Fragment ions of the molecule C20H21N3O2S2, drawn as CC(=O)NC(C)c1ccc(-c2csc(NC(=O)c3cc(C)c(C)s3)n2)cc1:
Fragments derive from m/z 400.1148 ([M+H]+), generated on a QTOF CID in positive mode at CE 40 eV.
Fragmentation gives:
139.0215 [100] C7H7OS+, 141.0176 [5], 341.0779 [10] C18H17N2OS2+
